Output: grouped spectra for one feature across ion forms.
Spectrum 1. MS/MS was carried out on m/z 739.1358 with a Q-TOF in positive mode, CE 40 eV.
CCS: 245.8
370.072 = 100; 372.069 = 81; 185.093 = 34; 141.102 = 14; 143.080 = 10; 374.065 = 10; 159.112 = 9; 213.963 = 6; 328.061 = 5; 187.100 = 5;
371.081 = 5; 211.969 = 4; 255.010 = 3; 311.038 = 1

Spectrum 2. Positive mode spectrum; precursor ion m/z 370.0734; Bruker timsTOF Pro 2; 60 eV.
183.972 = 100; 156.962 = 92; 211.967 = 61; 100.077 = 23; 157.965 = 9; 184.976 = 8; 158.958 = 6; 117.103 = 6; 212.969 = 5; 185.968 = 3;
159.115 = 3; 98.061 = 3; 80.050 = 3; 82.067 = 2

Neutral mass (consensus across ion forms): 369.0643 from 739.1358 as [2M+H]+, 369.0661 from 370.0734 as [M+H]+
Question: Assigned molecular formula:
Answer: C16H17Cl2N3O3
Question: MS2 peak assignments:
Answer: from the [2M+H]+ precursor, 370.072 C16H18Cl2N3O3+, 185.093 C8H13N2O3+, 159.112 C7H15N2O2+, 143.080 C6H11N2O2+, 141.102 C7H13N2O+
Question: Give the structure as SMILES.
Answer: c1(C(=O)N2CCOC(CNC(C)=O)C2)[nH]c2ccc(Cl)cc2c1Cl
